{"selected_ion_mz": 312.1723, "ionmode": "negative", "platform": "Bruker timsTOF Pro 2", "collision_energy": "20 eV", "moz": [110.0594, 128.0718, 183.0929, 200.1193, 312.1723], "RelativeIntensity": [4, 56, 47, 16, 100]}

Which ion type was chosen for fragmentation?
[M-H]-
Which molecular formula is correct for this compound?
C18H23N3O2
Detected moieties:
amide, benzene ring, imidazole
Give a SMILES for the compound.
CCC(NC(=O)CC1CCCO1)c1nc(-c2ccccc2)c[nH]1
